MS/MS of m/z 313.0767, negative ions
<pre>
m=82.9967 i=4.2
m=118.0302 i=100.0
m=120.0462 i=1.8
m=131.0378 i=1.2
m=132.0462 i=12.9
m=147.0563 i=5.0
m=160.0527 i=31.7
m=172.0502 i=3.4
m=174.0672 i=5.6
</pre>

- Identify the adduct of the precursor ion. [M-H]-
- What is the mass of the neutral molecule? 314.0837
- Candidate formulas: C15H14N4O2S (+0.7 ppm), C9H16ClF5N2O2 (+6.1 ppm), C9H14ClF3N6O (-9.5 ppm); 62 CHNOPSFCl formulas within 10 ppm
- Which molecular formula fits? C15H14N4O2S
- Which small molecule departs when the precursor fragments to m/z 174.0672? C6H5NOS
- Groups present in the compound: amide; benzene ring; thiophene
- Can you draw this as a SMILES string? c1ccc(CNC(=O)COc2cccc(-c3nnc[nH]3)c2)s1
- Instrument: Bruker timsTOF Pro 2
- Which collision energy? 40 eV
- Collision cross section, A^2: 180.6
